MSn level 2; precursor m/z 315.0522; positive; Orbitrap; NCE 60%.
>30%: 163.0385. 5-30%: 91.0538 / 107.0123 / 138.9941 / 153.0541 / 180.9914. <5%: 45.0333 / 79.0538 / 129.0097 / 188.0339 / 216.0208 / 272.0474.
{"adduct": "[M+H]+", "formula": "C16H11ClN2O3", "smiles": "Clc1cccc(-c2nnc(-c3ccc4c(c3)OCCO4)o2)c1"}
